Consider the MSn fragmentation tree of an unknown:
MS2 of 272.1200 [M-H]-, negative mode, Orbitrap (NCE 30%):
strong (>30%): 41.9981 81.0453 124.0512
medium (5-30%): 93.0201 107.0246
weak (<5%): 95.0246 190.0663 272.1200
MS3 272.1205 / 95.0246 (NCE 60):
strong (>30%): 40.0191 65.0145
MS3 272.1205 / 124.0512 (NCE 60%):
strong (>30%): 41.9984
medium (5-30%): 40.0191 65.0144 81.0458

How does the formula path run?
C15H15FN3O-, minus C10H9F gives C5H6N3O-
Write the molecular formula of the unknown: C15H16FN3O. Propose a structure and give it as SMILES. CC1(c2ccc(F)cc2)CC1NC(=O)Cc1ccn[nH]1. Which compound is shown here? N-[2-(4-fluorophenyl)-2-methylcyclopropyl]-2-(1H-pyrazol-5-yl)acetamide.
